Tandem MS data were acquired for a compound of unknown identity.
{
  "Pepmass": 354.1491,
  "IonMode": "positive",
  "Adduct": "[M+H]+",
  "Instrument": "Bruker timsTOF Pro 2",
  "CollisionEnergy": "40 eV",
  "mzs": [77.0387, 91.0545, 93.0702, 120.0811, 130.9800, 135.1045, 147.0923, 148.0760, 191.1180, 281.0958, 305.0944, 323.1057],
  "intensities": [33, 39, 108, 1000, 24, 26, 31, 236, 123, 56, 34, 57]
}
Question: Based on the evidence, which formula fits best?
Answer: C16H23N3O4S
Question: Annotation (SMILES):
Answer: CNC(=O)CC1CS(=O)(=O)CCN1C(=O)c1ccc(C(C)C)cn1
